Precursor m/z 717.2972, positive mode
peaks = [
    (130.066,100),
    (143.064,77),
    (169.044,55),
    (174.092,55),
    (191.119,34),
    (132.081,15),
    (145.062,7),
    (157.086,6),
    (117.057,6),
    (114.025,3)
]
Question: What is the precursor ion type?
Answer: [2M+H]+
Question: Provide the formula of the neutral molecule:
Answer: C18H22N4O2S
Question: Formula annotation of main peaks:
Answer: 169.044 C7H9N2OS+; 143.064 C6H11N2S+; 130.066 C9H8N+
Question: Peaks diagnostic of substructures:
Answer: 130.066 = indolylmethyl (quinolinium)
Question: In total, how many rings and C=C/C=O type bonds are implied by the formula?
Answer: 10
Question: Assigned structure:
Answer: CCCc1cnc(NC(=O)NC(CO)Cc2c[nH]c3ccccc23)s1
Question: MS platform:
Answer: Bruker timsTOF Pro 2
Question: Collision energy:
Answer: 60 eV
Question: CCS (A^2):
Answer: 263.1
